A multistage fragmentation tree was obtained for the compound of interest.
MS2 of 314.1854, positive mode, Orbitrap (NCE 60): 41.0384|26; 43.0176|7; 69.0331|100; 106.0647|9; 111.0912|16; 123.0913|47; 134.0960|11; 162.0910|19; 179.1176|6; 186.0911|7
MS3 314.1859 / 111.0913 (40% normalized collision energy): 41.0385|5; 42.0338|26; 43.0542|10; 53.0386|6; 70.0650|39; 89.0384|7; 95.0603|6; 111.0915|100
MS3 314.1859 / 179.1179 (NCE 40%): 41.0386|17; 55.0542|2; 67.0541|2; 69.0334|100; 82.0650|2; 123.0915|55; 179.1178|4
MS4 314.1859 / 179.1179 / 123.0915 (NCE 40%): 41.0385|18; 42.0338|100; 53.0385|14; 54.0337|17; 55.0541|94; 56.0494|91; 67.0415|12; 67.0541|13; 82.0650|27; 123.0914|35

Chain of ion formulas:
C18H24N3O2+, minus C12H13NO2 gives C6H11N2+
C18H24N3O2+, minus C8H9NO gives C10H15N2O+, minus C3H4O gives C7H11N2+
What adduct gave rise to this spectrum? [M+H]+. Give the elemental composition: C18H23N3O2. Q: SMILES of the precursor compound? CC(=O)c1ccc(NC(=O)C(C)Cn2nc(C)c(C)c2C)cc1. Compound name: N-(4-acetylphenyl)-2-methyl-3-(3,4,5-trimethyl-1H-pyrazol-1-yl)propanamide.
